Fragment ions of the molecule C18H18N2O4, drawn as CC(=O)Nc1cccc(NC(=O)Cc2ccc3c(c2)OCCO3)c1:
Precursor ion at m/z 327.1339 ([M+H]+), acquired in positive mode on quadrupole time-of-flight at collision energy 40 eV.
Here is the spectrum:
77.039	3	C6H5+
92.049	6	C6H6N+
109.076	53	C6H9N2+
110.060	11
121.065	5	C8H9O+
123.044	5	C7H7O2+
149.060	100	C9H9O2+
151.087	19	C8H11N2O+
Ion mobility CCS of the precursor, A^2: 179.8
